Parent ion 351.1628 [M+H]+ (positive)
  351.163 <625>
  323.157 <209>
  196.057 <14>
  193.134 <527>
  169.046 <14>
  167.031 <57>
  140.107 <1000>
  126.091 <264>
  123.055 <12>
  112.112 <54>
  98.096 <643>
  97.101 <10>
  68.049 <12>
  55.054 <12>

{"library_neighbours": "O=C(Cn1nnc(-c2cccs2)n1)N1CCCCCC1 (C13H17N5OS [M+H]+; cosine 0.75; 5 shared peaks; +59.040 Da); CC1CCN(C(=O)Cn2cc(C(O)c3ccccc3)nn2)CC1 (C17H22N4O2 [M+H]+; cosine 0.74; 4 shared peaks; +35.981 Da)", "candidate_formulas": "C17H20F2N4O2 (+0.3 ppm), C19H24ClFN2O (-1.7 ppm), C12H18N10O3 (-2.3 ppm), C13H27N4O3PS (+3.9 ppm); 32 CHNOPSFCl formulas within 5 ppm", "formula": "C17H20F2N4O2", "fragments": "140.107 C8H14NO+, 126.091 C7H12NO+, 112.112 C7H14N+, 98.096 C6H12N+", "smiles": "CC1CCCCN1C(=O)Cn1cc(COc2cc(F)cc(F)c2)nn1", "instrument": "Orbitrap ID-X", "collision_energy": "NCE 15%"}
